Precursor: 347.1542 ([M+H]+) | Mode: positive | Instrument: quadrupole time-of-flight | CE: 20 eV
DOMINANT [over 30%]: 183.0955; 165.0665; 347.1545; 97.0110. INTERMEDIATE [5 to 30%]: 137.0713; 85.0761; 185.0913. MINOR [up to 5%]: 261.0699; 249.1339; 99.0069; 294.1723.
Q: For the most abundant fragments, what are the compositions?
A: 183.0955 C9H15N2S+; 165.0665 C8H9N2O2+; 97.0110 C5H5S+
Q: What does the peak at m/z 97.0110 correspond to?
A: C5H5S+
Q: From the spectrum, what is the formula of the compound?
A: C17H22N4O2S
Q: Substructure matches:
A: amide, tertiary amine, piperazine, thiophene, pyrimidine
Q: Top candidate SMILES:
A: Cc1nc(C)c(CC(=O)N2CCN(Cc3cccs3)CC2)c(=O)[nH]1
